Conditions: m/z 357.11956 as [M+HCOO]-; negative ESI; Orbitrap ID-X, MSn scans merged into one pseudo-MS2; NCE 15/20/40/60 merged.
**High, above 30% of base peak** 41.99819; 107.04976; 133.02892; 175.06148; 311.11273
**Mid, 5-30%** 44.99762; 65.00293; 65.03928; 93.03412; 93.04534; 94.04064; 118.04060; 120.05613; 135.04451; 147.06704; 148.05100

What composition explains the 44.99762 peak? CHO2-
Diagnostic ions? 41.99819 = cyanate
Assigned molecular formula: C16H16N4O3
Present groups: amide, benzene ring, pyrimidine
What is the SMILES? O=C(Cc1ccc2c(c1)OCO2)N1CC(Nc2ccncn2)C1
